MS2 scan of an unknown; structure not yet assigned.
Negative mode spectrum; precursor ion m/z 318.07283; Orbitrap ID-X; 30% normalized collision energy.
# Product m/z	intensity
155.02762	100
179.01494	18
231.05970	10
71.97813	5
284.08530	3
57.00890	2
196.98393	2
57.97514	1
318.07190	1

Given [M-H]-, one obtains M = 318.07283 + 1.0073 = 319.0801 Da.
Within 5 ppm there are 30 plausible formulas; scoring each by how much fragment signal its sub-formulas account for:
C12H15F2N3O3S -0.4 ppm, 100%
C15H17N3OS2 -3.8 ppm, 100%
C9H16F3N3O4S -3.9 ppm, 100%
Candidate C15H17N3OS2 preferred (-3.8 ppm, RDBE 9); candidates such as C12H15F2N3O3S achieve the same coverage only with more heteroatom kinds.
So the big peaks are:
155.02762 C6H7N2OS-, loss of C9H9NS
71.97813 CN2S-, loss of C14H16NOS
Here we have 2-[(5-methyl-3-thienyl)carbonyl]-N-(1-phenylethyl)hydrazinecarbothioamide, C15H17N3OS2, whose SMILES is Cc1cc(C(=O)NNC(=S)NC(C)c2ccccc2)cs1.
